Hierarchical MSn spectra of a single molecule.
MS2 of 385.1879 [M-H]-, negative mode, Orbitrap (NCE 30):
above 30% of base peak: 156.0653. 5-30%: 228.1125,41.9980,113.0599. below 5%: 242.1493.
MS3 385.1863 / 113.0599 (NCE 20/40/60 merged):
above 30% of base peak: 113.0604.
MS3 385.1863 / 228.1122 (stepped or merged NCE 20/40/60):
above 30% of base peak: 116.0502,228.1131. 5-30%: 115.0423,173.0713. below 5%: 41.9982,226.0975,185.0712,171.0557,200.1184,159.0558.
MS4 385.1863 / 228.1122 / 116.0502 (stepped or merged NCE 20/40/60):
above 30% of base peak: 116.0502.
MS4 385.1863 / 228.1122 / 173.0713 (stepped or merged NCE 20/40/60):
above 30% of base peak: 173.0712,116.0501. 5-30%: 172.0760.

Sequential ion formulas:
C20H25N4O4-, minus C14H16N4O2 gives C6H9O2-
C20H25N4O4-, minus C10H9N2 gives C10H16N2O4-, minus C2H10NO4 gives C8H6N-
C20H25N4O4-, minus C10H9N2 gives C10H16N2O4-, minus H7O3 gives C10H9N2O-
1. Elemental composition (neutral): C20H26N4O4
2. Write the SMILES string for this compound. CCC(C)C(NC(=O)N1CCN(C(=O)c2cc3ccccc3[nH]2)CC1)C(=O)O
